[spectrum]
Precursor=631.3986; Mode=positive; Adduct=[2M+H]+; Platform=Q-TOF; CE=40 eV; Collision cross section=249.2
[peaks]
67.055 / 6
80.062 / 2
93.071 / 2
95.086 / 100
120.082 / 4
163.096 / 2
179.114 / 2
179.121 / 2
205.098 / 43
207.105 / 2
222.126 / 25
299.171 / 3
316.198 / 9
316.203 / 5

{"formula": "C18H25N3O2", "rdbe": "8", "groups": "amide, urea, benzene ring", "smiles": "CC(=O)Nc1ccc(CCNC(=O)NC(C2CC2)C2CC2)cc1"}
